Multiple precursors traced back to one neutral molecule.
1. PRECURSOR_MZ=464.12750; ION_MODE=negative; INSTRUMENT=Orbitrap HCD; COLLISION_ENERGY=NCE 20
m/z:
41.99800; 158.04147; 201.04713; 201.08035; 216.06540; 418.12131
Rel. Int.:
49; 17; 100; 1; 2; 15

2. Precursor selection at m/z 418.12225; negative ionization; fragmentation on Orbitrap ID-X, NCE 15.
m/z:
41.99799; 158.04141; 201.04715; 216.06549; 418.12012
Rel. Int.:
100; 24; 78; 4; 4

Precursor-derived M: 419.1293 from 464.12750 as [M+HCOO]-; 419.1295 from 418.12225 as [M-H]-.
{"formula": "C20H19F2N3O5", "fragments": "from the [M+HCOO]- precursor, 418.12131 C20H18F2N3O5-; 41.99800 CNO-", "smiles": "O=C(Nc1ccc(OC(F)F)cc1)NC1CC(=O)N(c2ccc3c(c2)OCCO3)C1"}
